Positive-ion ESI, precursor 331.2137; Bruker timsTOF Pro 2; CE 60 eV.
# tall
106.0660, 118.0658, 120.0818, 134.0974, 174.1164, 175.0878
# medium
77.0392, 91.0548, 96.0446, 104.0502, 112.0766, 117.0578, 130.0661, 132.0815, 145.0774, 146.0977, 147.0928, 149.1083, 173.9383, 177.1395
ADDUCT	[M+H]+
FRAGMENTS	175.0878 C10H11N2O+, 120.0818 C8H10N+, 106.0660 C7H8N+
DIAGNOSTIC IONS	77.0392 = phenyl
FORMULA	C18H26N4O2
RDBE	8
GROUPS	lactam, aniline nitrogen, urea, benzene ring
SMILES	C1CN(C(=O)NCC2(C)CCC(=O)N2)CCCN1c1ccccc1
